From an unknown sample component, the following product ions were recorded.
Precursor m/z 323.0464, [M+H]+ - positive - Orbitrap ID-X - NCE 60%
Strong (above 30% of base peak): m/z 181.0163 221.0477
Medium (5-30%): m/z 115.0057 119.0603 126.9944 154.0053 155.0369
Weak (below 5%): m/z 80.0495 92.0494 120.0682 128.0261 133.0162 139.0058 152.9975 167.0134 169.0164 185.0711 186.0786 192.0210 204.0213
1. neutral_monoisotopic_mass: 322.0388
2. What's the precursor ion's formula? C14H13Cl2N4O+
3. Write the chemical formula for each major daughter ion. 221.0477 C11H10ClN2O+; 181.0163 C8H6ClN2O+; 155.0369 C7H8ClN2+; 154.0053 C7H5ClNO+; 128.0261 C6H7ClN+; 119.0603 C7H7N2+; 115.0057 C4H4ClN2+; 92.0494 C6H6N+
4. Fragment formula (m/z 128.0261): C6H7ClN+
5. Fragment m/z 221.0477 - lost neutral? C3H3ClN2
6. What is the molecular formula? C14H12Cl2N4O
7. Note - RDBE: 10
8. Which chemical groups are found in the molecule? aniline nitrogen; benzene ring; pyrazole; aryl chloride
9. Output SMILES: Clc1ccc2oc(N3CC(Cn4cc(Cl)cn4)C3)nc2c1
10. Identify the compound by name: 5-chloro-2-{3-[(4-chloro-1H-pyrazol-1-yl)methyl]azetidin-1-yl}-1,3-benzoxazole
